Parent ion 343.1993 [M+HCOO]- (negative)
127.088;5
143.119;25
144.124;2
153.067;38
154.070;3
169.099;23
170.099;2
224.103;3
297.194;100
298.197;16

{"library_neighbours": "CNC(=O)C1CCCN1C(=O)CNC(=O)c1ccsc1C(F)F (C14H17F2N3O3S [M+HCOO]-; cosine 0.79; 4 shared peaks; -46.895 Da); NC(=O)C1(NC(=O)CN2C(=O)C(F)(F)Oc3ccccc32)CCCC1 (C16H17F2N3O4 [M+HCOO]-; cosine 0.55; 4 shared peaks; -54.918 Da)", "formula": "C14H26N4O3", "fragments": "297.194 C14H25N4O3-; 224.103 C10H14N3O3-; 169.099 C8H13N2O2-; 153.067 C7H9N2O2-; 143.119 C7H15N2O-; 127.088 C6H11N2O-", "rdbe": "4", "smiles": "CCC(C)NC(=O)C(C)NC(=O)NCCNC(=O)C1CC1", "name": "N-(butan-2-yl)-2-({[2-(cyclopropylformamido)ethyl]carbamoyl}amino)propanamide", "instrument": "Bruker timsTOF Pro 2", "collision_energy": "20 eV", "ccs": "183.1"}
